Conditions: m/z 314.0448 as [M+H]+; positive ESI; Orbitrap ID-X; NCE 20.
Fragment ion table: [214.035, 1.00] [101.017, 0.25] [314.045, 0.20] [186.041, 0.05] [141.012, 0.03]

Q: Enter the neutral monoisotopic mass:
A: 313.0377
Q: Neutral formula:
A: C12H15N3OS3
Q: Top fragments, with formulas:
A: 214.035 C9H12NOS2+; 186.041 C8H12NS2+; 101.017 C3H5N2S+
Q: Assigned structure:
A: CC(C)(C)c1csc(SCC(=O)Nc2nccs2)n1
Q: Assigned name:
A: 2-[(4-tert-butyl-1,3-thiazol-2-yl)sulfanyl]-N-(1,3-thiazol-2-yl)acetamide
